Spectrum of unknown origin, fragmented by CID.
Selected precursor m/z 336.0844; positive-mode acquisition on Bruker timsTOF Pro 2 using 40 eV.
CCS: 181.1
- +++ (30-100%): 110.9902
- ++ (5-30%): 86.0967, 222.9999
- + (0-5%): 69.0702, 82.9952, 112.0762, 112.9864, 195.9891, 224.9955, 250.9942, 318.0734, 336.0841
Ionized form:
[M+H]+
Top-ranked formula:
C15H17N3O2S2
Enter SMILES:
CC1CCCN1C(=O)Cc1csc(NC(=O)c2cccs2)n1
